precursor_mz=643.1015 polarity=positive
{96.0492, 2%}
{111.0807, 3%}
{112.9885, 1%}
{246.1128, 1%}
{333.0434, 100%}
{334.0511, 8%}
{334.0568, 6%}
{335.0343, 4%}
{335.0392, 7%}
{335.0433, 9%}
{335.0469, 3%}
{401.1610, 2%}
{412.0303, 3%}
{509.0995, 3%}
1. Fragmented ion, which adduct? [2M+Na]+
2. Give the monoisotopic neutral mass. 310.0558
3. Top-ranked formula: C12H14N4O2S2
4. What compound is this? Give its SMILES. c1(S(=O)(=O)Nc2[nH]ncc2C#N)ccc(C(C)(C)C)s1
5. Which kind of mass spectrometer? Bruker timsTOF Pro 2
6. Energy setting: 60 eV
7. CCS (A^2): 247.6
